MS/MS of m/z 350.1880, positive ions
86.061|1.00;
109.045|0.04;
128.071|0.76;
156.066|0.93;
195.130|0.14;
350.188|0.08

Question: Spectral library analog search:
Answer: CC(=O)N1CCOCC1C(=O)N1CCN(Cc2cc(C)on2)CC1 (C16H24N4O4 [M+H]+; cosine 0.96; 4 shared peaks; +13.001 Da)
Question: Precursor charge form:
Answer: [M+H]+
Question: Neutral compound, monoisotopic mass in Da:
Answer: 349.1802
Question: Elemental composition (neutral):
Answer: C18H24FN3O3
Question: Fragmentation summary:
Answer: 156.066 C7H10NO3+; 128.071 C6H10NO2+; 86.061 C4H8NO+
Question: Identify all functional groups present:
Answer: amide, tertiary amine, benzene ring, piperazine, morpholine, aryl fluoride
Question: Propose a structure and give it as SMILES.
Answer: CC(=O)N1CCOCC1C(=O)N1CCN(Cc2cccc(F)c2)CC1
Question: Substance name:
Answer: 1-(3-{4-[(3-fluorophenyl)methyl]piperazine-1-carbonyl}morpholin-4-yl)ethan-1-one
Question: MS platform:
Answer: Bruker timsTOF Pro 2
Question: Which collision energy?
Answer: stepped 20/40/60 eV
Question: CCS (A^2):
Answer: 176.8
